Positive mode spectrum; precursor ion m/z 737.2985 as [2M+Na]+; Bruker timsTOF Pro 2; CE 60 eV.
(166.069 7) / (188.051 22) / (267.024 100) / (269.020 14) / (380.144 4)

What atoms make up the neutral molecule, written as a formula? C16H27N3O2S2. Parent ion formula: C32H54N6NaO4S4+. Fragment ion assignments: 380.144 C16H27N3NaO2S2+, 188.051 C9H11NNaS+. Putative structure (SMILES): CN(C1CCCCC1)S(=O)(=O)NC1(c2nc(C)cs2)CCCC1.
